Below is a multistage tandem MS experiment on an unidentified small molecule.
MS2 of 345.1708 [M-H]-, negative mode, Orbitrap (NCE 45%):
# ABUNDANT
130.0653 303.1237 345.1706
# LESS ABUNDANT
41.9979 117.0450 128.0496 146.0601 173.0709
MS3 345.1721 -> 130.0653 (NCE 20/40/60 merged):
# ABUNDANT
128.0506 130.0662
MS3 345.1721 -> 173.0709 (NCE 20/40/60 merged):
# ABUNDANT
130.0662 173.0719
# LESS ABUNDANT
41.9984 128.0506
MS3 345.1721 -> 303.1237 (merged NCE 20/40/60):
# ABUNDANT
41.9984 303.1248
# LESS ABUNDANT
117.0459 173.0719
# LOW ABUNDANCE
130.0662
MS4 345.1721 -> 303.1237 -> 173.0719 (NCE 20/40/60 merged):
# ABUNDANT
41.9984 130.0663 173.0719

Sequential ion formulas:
C21H21N4O- -(C12H13N3O)-> C9H8N-
C21H21N4O- -(C11H12N2)-> C10H9N2O-
C21H21N4O- -(C3H6)-> C18H15N4O- -(C8H6N2)-> C10H9N2O-
Q: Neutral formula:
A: C21H22N4O
Q: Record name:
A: 2-(1H-INDOL-3-YL)-N-{[1-(PROPAN-2-YL)-1H-1,3-BENZODIAZOL-5-YL]METHYL}ACETAMIDE
Q: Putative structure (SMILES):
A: CC(C)n1cnc2cc(CNC(=O)Cc3c[nH]c4ccccc34)ccc21
